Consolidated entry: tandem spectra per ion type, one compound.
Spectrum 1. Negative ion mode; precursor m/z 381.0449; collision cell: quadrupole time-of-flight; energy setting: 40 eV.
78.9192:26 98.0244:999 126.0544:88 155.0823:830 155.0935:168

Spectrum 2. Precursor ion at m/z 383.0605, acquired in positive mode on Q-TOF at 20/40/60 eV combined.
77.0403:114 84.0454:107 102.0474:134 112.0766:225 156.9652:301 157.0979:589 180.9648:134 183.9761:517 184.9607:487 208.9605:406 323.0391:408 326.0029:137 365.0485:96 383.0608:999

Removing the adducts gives 382.0522 from 381.0449 as [M-H]-; 382.0532 from 383.0605 as [M+H]+.
{"formula": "C16H19BrN2O4", "fragments": "from the [M+H]+ precursor, 323.0391 C14H16BrN2O2+; 208.9605 C9H6BrO+; 183.9761 C7H7BrN+; 157.0979 C7H13N2O2+; 156.9652 C6H6Br+", "smiles": "CCN1CC(C(=O)NC(CC(=O)O)c2cccc(Br)c2)CC1=O"}
